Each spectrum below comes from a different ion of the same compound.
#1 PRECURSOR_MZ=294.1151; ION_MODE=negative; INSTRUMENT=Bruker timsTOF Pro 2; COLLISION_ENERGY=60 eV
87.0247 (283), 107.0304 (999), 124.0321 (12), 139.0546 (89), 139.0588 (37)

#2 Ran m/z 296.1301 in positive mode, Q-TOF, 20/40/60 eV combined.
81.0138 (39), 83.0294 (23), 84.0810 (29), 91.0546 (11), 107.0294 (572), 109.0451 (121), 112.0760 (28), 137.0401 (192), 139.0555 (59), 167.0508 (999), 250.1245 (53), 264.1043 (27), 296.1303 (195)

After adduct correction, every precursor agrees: 295.1224 from 294.1151 as [M-H]-; 295.1228 from 296.1301 as [M+H]+.
1. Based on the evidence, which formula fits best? C15H18FNO4
2. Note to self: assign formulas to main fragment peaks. from the [M-H]- precursor, 107.0304 C7H4F-
3. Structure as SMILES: COCc1cc(C(=O)N2CCC(C)(C(=O)O)C2)ccc1F
4. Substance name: 1-[4-fluoro-3-(methoxymethyl)benzoyl]-3-methylpyrrolidine-3-carboxylic acid
